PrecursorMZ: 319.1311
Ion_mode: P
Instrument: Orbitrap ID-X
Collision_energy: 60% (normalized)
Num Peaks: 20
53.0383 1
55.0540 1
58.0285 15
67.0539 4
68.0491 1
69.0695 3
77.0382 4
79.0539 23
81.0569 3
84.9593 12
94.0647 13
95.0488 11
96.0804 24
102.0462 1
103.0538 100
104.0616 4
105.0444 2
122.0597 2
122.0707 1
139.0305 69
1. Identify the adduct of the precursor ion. [M+H]+
2. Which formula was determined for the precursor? C16H20ClN4O+
3. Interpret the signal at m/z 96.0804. C6H10N+
4. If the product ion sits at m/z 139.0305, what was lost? C8H12N4O
5. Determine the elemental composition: C16H19ClN4O
6. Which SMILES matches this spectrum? CC(c1ccc(Cl)cc1)N(C)C(=O)C1CCc2n[nH]nc2C1
